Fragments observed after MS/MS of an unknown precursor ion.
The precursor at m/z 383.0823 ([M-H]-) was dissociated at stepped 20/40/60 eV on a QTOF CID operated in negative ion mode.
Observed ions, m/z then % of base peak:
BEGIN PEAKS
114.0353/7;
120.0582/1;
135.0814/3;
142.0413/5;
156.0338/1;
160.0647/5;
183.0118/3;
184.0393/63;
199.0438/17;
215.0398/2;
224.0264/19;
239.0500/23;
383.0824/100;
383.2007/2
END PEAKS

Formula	C18H16N4O4S
Smiles	COc1cc(C)c(S(=O)(=O)Nc2nnc(-c3cccc(C#N)c3)o2)cc1C
